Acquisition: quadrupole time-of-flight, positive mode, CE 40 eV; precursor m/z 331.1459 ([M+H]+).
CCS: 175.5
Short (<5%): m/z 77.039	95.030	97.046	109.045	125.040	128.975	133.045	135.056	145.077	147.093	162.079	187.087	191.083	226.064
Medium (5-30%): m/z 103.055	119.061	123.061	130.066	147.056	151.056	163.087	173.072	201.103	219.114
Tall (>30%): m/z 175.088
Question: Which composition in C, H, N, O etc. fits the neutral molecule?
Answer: C18H19FN2O3
Question: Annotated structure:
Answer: CCn1c(=O)n(CC(O)COc2ccc(F)cc2)c2ccccc21
Question: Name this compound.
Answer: 1-ethyl-3-[3-(4-fluorophenoxy)-2-hydroxypropyl]-2,3-dihydro-1H-1,3-benzodiazol-2-one
